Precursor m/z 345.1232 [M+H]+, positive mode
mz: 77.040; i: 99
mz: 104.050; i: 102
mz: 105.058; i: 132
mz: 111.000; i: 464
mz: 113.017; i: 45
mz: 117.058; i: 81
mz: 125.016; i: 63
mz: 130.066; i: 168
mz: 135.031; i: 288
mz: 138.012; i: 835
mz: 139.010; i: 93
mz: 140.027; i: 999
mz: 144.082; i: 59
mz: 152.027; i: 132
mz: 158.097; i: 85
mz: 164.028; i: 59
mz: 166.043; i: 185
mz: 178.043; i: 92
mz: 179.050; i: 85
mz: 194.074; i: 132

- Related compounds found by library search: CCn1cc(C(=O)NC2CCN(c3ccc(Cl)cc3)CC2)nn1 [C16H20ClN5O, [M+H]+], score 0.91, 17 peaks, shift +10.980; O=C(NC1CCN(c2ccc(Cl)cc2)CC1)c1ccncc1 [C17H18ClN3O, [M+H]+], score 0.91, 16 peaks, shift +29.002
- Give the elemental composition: C16H17ClN6O
- Fragmentation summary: 140.027 C7H7ClN+, 138.012 C7H5ClN+, 111.000 C6H4Cl+
- Identify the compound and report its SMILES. O=c1nc(NC2CCN(c3ccc(Cl)cc3)CC2)[nH]c2[nH]ncc12
- Which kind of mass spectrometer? Bruker timsTOF Pro 2
- Which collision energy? 60 eV
- CCS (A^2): 179.1
